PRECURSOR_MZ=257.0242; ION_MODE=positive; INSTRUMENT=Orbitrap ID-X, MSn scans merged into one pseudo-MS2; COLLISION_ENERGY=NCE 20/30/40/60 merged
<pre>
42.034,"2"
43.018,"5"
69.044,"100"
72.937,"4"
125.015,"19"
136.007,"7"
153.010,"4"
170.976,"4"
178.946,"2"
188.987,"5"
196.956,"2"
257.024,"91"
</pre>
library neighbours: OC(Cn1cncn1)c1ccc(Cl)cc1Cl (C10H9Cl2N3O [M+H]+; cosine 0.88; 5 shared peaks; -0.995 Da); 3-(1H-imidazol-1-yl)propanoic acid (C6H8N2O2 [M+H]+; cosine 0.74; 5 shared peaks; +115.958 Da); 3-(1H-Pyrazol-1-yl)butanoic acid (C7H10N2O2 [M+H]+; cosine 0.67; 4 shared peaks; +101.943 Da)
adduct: [M+H]+
candidate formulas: C11H10Cl2N2O (-0.4 ppm), C14H5FO4 (-1.0 ppm), C15H6F2S (+4.3 ppm), C7H2F2N6O3 (+5.0 ppm); 20 CHNOPSFCl formulas within 5 ppm
formula: C11H10Cl2N2O
diagnostic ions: 125.015 = chlorobenzyl
smiles: OC(Cn1ccnc1)c1ccc(Cl)cc1Cl
